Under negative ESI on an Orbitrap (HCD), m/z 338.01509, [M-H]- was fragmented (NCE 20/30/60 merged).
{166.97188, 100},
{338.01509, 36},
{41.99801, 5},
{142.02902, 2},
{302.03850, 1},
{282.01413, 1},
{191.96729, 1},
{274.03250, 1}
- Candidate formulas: C9H20Cl2NO4PS (-1.2 ppm), C19H11Cl2NO (+1.8 ppm), C10H7ClFN9S (+1.8 ppm), C17H10ClN3OS (-2.8 ppm); 52 CHNOPSFCl formulas within 5 ppm
- Candidate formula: C17H10ClN3OS
- Peaks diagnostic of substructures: 41.99801 = cyanate
- rdbe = 14
- Predicted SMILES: N#Cc1ccc(C=NNC(=O)c2sc3ccccc3c2Cl)cc1
